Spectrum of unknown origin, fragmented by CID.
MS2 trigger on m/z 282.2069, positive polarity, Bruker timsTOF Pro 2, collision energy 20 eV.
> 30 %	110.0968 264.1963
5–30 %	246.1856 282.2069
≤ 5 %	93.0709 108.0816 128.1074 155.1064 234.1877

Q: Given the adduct [M+H]+, what is the neutral mass? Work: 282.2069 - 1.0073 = 281.1996 Da.
Candidate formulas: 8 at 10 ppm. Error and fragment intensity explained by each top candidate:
C16H27NO3 +1.9 ppm, 94%
C13H28FNO4 -2.2 ppm, 39%
C10H28N5O2P +5.6 ppm, 45%
C14H24FN5 -6.9 ppm, 60%
m/z 264.1963 unexplained by C14H24FN5; explained by C16H27NO3 as C16H26NO2+.
Record: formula C16H27NO3; mass accuracy +1.9 ppm; RDBE 4; chosen by fragment support.
Major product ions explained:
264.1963 C16H26NO2+, loss of water (H2O)
246.1856 C16H24NO+, loss of two waters (H4O2)
110.0968 C7H12N+, loss of C9H16O3
Proposed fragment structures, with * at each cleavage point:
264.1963 *C1(C2CC2)CCN(C(=O)CCCC2CCOCC2)C1
110.0968 *N1CCC(*)(C2CC2)C1
Confirmed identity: 1-(3-cyclopropyl-3-hydroxypyrrolidin-1-yl)-4-(oxan-4-yl)butan-1-one, C16H27NO3, O=C(CCCC1CCOCC1)N1CCC(O)(C2CC2)C1
